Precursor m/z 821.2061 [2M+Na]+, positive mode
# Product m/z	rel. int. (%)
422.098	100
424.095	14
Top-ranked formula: C20H21N3O2S2
Rings/DBs: 12
Which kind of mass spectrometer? Bruker timsTOF Pro 2
Collision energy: 60 eV
CCS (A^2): 279.1
